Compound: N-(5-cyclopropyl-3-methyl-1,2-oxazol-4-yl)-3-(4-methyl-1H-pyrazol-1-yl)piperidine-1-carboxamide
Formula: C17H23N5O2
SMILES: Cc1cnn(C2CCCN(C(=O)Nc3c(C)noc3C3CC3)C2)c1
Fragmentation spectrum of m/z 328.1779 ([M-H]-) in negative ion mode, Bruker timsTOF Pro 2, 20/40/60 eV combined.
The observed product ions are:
mz Abund ion
81.046 100 C4H5N2-
124.040 5
135.056 4 C7H7N2O-
136.064 4
164.059 31
164.120 12 C9H14N3-
204.078 19 C10H10N3O2-
217.110 5
246.125 9 C13H16N3O2-
284.188 7 C16H22N5-
287.151 37 C15H19N4O2-
328.178 33 C17H22N5O2-
CCS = 182.3
